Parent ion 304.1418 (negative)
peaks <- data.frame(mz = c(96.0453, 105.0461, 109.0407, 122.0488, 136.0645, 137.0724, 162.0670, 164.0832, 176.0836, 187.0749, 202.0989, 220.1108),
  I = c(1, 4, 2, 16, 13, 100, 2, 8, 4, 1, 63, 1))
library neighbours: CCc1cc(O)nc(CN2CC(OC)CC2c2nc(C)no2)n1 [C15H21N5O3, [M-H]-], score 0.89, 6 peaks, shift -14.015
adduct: [M-H]-
formula: C14H19N5O3
groups: alcohol; tertiary amine; pyrrolidine; pyrimidine
smiles: CCc1cc(O)nc(CN2CC(O)CC2c2nc(C)no2)n1
instrument: Bruker timsTOF Pro 2
collision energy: 40 eV
ccs: 177.3
